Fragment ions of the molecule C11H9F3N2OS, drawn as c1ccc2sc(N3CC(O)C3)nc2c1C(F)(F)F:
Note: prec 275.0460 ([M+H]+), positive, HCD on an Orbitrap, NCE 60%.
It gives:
# +++, > 30 %
211.013
# ++, 5–30 %
184.003 229.024 255.040
# +, ≤ 5 %
162.001 180.011 189.012 191.007
